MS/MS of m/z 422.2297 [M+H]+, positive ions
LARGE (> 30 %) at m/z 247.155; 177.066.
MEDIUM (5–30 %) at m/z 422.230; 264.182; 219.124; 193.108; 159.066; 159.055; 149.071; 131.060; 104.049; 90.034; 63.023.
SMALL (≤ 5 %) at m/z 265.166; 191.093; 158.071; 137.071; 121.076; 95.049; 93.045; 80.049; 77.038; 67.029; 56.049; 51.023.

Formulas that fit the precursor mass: C22H27N7O2 (-0.5 ppm), C14H31N9O4S (+1.1 ppm), C15H33F2N3O8 (-2.7 ppm); 45 CHNOPSFCl formulas within 5 ppm. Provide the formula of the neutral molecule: C22H27N7O2. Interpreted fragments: 247.155 C13H19N4O+, 219.124 C11H15N4O+, 63.023 C5H3+. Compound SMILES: Cc1nc2c(C(=O)NC3CCCN(c4cc(N5CCOCC5)ncn4)C3)cccc2[nH]1. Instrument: Orbitrap ID-X, MSn scans merged into one pseudo-MS2. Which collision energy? NCE 20/40/45/60 merged.
